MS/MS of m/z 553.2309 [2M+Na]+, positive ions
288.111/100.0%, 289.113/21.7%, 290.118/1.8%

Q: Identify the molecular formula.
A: C16H15N3O
Q: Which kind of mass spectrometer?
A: Bruker timsTOF Pro 2
Q: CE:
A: stepped 20/40/60 eV
Q: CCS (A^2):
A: 229.6
